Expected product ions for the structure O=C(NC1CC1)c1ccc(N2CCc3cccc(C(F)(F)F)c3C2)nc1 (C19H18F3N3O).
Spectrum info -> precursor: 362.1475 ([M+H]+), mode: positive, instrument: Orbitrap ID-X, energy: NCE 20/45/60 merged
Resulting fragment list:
106.0521:7[C6H6N2+] 121.0391:7[C6H5N2O+] 125.0957:10 133.0396:37[C7H5N2O+] 161.0599:20 165.0513:17[C10H7F2+] 181.0692:10[C10H9F2N+] 190.0981:59[C10H12N3O+] 238.0910:11 258.0969:13 322.1370:22 342.1422:22[C19H18F2N3O+] 362.1470:100[C19H19F3N3O+]
